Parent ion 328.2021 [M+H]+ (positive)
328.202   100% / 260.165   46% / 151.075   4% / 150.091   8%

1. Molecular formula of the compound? C19H25N3O2
2. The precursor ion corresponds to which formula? C19H26N3O2+
3. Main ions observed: 260.165 C16H22NO2+, 151.075 C9H11O2+, 150.091 C9H12NO+
4. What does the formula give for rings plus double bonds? 9
5. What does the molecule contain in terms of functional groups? methoxy, tertiary amine, benzene ring, piperidine, pyrrolidine, pyrazole
6. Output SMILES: COc1cc(CN2C3CCC2CC(n2cccn2)C3)cc(OC)c1
7. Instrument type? Orbitrap ID-X
8. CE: NCE 20%
